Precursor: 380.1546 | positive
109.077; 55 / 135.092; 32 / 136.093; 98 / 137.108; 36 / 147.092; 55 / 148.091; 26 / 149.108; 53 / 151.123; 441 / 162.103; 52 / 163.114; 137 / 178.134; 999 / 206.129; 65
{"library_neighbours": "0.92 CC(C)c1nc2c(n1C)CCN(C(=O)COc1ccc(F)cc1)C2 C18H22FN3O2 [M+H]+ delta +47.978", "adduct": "[M+H]+", "formula": "C19H23ClFN3O2", "precursor_ion": "C19H24ClFN3O2+", "smiles": "c1(Cl)cc(F)ccc1OC(C)C(=O)N1CCc2c(nc(C(C)C)n2C)C1", "instrument": "Bruker timsTOF Pro 2", "collision_energy": "60 eV", "ccs": "179.4"}
